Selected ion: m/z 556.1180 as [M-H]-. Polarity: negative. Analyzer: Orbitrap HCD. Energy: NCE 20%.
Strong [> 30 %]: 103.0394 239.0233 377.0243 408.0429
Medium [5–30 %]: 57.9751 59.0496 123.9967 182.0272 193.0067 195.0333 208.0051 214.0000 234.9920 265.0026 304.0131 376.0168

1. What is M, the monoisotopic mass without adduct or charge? 557.1250
2. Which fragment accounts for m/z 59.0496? C3H7O-
3. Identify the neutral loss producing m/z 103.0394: C17H19N5O6S2
4. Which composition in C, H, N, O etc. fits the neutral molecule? C21H27N5O9S2
5. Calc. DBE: 11
6. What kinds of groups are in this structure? ester, amide, lactam, methoxy, thioether, thiazole
7. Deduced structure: COCC1=C(C(=O)OC(C)OC(=O)OC(C)C)N2C(=O)C(NC(=O)C(=NOC)c3csc(N)n3)C2SC1
8. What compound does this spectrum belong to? cefpodoxime proxetil
